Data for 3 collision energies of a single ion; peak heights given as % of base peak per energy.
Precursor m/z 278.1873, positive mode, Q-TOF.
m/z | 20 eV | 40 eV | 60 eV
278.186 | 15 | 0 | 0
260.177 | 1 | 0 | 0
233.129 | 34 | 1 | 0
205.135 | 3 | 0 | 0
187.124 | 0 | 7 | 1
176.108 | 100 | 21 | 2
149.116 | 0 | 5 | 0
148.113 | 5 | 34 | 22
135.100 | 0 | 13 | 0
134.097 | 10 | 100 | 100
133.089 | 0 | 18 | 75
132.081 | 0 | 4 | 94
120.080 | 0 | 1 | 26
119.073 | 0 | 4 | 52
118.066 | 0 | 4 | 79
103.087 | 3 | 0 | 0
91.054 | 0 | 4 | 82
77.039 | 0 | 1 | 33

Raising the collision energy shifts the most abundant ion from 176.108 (C11H14NO+) to 134.097 (C9H12N+).
adduct	[M+H]+
fragments	233.129 C13H17N2O2+; 176.108 C11H14NO+; 148.113 C10H14N+; 134.097 C9H12N+; 133.089 C9H11N+; 132.081 C9H10N+; 120.080 C8H10N+; 119.073 C8H9N+
formula	C15H23N3O2
smiles	C(=O)(CNC(=O)CCc1cccc(N(C)C)c1)NCC
